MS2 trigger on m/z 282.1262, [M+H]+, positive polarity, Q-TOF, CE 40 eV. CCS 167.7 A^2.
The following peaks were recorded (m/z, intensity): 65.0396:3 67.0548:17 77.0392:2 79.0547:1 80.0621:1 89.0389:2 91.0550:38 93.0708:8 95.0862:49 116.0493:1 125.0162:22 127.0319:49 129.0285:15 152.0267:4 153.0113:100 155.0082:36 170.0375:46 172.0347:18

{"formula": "C15H20ClNO2", "groups": "amide; alcohol; benzene ring; aryl chloride", "smiles": "Cc1cccc(C(=O)NC2CCC(CO)CC2)c1Cl"}
